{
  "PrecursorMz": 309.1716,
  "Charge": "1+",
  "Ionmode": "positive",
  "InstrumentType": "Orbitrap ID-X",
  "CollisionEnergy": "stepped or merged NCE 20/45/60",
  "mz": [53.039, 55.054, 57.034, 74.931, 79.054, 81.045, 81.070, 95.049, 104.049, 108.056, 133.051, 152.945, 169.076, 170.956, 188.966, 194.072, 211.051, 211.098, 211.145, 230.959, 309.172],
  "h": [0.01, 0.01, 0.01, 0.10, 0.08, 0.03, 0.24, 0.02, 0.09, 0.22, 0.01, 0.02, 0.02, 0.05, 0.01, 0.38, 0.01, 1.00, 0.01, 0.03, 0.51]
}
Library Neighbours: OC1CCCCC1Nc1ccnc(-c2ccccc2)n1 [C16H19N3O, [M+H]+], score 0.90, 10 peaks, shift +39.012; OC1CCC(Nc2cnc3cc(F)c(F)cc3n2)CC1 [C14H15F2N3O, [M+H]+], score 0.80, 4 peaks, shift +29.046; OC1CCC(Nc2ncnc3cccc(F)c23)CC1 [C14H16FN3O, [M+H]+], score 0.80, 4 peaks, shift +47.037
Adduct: [M+H]+
Neutral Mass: 308.1637
Formula: C18H20N4O
Smiles: n1c(-c2ccccc2)nc(NC2CCC(O)CC2)c2cc[nH]c12
Name: Derenofylline
